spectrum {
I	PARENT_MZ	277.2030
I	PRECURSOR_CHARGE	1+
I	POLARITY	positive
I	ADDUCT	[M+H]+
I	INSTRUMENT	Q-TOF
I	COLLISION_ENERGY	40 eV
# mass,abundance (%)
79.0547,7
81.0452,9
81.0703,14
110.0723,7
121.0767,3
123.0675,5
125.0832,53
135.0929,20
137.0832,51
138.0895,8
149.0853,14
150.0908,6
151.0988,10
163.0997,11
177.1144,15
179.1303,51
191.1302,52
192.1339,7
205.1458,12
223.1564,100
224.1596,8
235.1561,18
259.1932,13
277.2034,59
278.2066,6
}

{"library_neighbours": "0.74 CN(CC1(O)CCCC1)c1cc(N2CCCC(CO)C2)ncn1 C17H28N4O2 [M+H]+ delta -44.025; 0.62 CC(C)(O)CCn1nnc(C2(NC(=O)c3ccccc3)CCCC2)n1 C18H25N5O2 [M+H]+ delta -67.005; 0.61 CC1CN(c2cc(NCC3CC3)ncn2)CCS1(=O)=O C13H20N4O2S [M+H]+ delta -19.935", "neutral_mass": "276.1950", "formula": "C15H24N4O", "fragments": "223.1564 C11H19N4O+, 191.1302 C10H15N4+, 179.1303 C9H15N4+, 137.0832 C6H9N4+, 125.0832 C5H9N4+", "groups": "alcohol, pyrimidine", "name": "2-[({6-[(cyclopropylmethyl)amino]pyrimidin-4-yl}(methyl)amino)methyl]cyclopentan-1-ol", "smiles": "CN(CC1CCCC1O)c1cc(NCC2CC2)ncn1"}
